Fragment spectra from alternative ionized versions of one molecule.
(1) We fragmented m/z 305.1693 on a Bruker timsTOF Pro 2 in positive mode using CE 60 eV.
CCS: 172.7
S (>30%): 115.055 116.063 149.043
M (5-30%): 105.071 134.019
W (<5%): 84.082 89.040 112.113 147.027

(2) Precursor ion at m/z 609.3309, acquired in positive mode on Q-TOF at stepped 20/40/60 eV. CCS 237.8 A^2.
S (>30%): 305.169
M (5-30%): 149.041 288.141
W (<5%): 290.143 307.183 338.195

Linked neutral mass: 304.1620 from 305.1693 as [M+H]+, 304.1618 from 609.3309 as [2M+H]+
{"formula": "C17H24N2OS", "fragments": "from the [2M+H]+ precursor, 305.169 C17H25N2OS+, 288.141 C17H22NOS+, 149.041 C9H9S+", "smiles": "NCCC1CCCCN1C(=O)C1CCSc2ccccc21"}
